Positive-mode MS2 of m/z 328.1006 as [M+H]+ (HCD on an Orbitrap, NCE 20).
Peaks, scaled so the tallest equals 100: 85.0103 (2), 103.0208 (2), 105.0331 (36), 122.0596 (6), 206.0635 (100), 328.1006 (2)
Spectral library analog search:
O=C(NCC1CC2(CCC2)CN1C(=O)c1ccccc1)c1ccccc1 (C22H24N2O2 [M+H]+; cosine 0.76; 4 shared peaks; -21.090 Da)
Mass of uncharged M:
327.0929
Candidate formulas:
C10H19ClFN5O2S (+0.4 ppm), C8H13ClF3N9 (-0.4 ppm), C18H17NO3S (+1.3 ppm), C13H20F3NOS2 (-1.6 ppm); 31 CHNOPSFCl formulas within 5 ppm
Which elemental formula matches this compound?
C18H17NO3S
Putative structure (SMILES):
O=C(OC1CSCC1NC(=O)c1ccccc1)c1ccccc1
